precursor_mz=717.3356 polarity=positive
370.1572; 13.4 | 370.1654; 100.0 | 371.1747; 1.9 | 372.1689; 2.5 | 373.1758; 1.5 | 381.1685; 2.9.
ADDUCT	[2M+Na]+
FORMULA	C20H21N5O
INSTRUMENT	Bruker timsTOF Pro 2
COLLISION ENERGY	20 eV
CCS	254.0
